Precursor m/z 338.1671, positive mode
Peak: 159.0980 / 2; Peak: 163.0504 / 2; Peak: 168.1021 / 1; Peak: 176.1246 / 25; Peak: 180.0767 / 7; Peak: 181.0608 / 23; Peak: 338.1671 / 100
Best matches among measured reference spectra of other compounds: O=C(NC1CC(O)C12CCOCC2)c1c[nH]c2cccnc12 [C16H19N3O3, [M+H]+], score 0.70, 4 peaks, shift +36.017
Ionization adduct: [M+H]+
Monoisotopic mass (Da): 337.1602
Molecular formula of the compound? C17H21F2N3O2
What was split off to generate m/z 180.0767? C9H12F2
Proposed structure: C1C(CC(F)F)CC2CCC1N2C(=O)c1cnc(C2CC2)[nH]c1=O
MS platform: Orbitrap ID-X
Which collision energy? NCE 20%
